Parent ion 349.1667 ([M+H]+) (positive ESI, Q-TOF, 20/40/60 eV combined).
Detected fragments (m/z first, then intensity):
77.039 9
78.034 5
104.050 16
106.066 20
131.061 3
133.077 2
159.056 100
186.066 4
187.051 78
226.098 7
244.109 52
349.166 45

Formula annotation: C20H20N4O2. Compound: N-cyclopropyl-1-methyl-4-oxo-N-[1-(pyridin-2-yl)ethyl]-1,4-dihydrocinnoline-3-carboxamide. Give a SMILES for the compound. CC(c1ccccn1)N(C(=O)c1nn(C)c2ccccc2c1=O)C1CC1.
